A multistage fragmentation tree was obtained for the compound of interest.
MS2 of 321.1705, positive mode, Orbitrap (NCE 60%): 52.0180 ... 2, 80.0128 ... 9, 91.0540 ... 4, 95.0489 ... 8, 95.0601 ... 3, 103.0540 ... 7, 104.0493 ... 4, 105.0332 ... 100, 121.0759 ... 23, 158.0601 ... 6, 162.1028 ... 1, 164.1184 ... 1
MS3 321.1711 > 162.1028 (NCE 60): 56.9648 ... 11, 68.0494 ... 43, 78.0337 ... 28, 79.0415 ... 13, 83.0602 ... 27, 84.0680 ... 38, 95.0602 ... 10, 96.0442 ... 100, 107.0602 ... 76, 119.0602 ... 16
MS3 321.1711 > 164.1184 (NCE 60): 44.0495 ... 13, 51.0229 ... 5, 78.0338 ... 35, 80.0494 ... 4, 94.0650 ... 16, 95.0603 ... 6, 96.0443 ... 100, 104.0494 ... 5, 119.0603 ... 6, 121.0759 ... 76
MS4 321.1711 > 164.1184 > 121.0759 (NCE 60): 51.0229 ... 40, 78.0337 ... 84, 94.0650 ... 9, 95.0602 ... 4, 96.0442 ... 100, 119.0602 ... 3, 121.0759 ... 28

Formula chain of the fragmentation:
C19H21N4O+ -(C10H9NO)-> C9H12N3+
C19H21N4O+ -(C10H7NO)-> C9H14N3+ -(C2H5N)-> C7H9N2+
1. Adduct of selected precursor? [M+H]+
2. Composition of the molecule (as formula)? C19H20N4O
3. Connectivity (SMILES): c1ccc(-c2oncc2CN2CCN(c3ccccn3)CC2)cc1
4. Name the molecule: 1-[(5-PHENYL-1,2-OXAZOL-4-YL)METHYL]-4-(PYRIDIN-2-YL)PIPERAZINE
